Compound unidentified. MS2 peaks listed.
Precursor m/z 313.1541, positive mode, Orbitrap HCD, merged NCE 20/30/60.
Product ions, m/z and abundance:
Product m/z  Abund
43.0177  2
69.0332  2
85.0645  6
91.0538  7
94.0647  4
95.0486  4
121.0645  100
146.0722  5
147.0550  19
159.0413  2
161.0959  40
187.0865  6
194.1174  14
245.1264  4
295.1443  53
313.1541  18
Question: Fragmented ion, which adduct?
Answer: [M+H]+
Question: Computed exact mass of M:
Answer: 312.1474
Question: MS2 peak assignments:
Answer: 295.1443 C18H19N2O2+, 161.0959 C11H13O+, 121.0645 C8H9O+
Question: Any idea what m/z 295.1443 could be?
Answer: C18H19N2O2+
Question: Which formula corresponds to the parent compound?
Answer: C18H20N2O3
Question: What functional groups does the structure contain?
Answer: alcohol, methoxy, benzene ring
Question: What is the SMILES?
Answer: COc1ccc(CC(C)(O)CNc2nc3ccccc3o2)cc1
